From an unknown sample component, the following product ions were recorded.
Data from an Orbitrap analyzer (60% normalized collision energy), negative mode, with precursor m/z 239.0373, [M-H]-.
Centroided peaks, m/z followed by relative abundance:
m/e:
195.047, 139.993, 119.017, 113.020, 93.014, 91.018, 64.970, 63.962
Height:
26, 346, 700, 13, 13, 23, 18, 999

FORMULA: C11H12O4S
SMILES: O=C(O)c1ccc(S(=O)(=O)C2CCC2)cc1
